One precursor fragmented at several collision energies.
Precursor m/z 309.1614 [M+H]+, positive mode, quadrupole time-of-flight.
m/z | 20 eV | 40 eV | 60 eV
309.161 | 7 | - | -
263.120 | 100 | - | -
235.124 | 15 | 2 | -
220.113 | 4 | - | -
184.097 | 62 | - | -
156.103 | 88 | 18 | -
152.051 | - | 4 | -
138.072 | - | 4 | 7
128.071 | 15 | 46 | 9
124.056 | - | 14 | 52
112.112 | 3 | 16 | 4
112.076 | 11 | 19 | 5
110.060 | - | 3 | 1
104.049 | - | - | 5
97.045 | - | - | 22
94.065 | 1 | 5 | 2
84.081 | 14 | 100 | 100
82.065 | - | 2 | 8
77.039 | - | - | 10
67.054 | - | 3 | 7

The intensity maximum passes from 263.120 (C14H16FN2O2+) at low energy to 84.081 (C5H10N+) at high energy.
Question: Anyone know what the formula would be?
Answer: C16H21FN2O3
Question: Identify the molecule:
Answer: ethyl 3-[(2-fluoro-4-methylphenyl)carbamoyl]piperidine-1-carboxylate
Question: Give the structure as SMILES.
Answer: CCOC(=O)N1CCCC(C(=O)Nc2ccc(C)cc2F)C1
